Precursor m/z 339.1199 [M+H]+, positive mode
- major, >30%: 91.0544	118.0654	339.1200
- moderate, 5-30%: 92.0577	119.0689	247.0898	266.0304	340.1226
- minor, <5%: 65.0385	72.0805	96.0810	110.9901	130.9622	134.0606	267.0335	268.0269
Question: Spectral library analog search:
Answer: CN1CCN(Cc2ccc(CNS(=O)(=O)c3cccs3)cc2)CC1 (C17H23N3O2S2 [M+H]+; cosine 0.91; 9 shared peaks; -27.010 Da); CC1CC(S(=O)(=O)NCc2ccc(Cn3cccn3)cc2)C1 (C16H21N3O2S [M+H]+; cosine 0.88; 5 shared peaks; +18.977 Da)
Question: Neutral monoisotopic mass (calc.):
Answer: 338.1123
Question: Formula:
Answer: C16H22N2O2S2
Question: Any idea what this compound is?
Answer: N-({4-[(diethylamino)methyl]phenyl}methyl)thiophene-2-sulfonamide
Question: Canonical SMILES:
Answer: CCN(CC)Cc1ccc(CNS(=O)(=O)c2cccs2)cc1
Question: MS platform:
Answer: Bruker timsTOF Pro 2
Question: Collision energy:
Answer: stepped 20/40/60 eV
Question: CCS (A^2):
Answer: 181.6
